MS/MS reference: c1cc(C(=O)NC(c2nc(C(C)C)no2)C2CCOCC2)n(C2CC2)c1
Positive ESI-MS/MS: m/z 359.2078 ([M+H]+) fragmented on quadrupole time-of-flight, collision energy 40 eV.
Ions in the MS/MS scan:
peak,MZ,Int. (%),label
1,77.038,4,C6H5+
2,79.054,12,C6H7+
3,80.052,3,
4,92.050,2,C6H6N+
5,106.065,100,C7H8N+
6,134.061,43,C8H8NO+
Ion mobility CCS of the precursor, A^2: 187.3
